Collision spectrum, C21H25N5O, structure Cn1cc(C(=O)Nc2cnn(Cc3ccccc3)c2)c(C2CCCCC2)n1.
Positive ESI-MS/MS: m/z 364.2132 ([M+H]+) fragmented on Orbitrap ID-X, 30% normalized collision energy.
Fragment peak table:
ProductMz|I(rel)|Ion
91.054|100|C7H7+
191.118|50|C11H15N2O+
364.213|18|C21H26N5O+
255.185|10|
173.107|10|C11H13N2+
165.139|8|C10H17N2+
189.102|6|C11H13N2O+
157.076|2|C10H9N2+
272.151|2|C14H18N5O+
